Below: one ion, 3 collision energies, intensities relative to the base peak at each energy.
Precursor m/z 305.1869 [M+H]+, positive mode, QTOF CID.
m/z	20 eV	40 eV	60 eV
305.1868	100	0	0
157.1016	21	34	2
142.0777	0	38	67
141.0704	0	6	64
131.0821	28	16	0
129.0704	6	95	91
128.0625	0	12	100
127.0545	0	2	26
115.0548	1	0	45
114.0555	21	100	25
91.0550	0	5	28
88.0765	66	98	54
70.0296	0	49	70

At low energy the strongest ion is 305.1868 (C17H25N2O3+), but at high energy 128.0625 (C10H8+) outgrows it.
Fragments: 157.1016 C12H13+, 142.0777 C11H10+, 141.0704 C11H9+, 131.0821 C5H11N2O2+, 129.0704 C10H9+, 128.0625 C10H8+, 127.0545 C10H7+, 115.0548 C9H7+
Formula: C17H24N2O3
Smiles: CCC1(CNC(=O)N2CCOCC2)OCCc2ccccc21
